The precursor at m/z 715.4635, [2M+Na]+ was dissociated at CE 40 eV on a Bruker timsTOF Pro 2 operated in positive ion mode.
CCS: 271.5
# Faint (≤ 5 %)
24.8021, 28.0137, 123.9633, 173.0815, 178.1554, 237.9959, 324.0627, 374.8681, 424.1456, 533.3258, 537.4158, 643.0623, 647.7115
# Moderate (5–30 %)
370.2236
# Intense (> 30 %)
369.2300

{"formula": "C19H30N4O2", "smiles": "CC1CN(CC2CCCN2C(=O)c2ccc(N(C)C)nc2)CC(C)O1"}
